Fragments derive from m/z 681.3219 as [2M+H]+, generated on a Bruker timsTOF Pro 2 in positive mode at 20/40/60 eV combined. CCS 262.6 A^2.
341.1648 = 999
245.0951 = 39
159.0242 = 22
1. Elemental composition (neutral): C15H24N4O3S
2. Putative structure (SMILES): Cc1nn(C)cc1S(=O)(=O)N1CC2(CCNCC2)C2COCC21
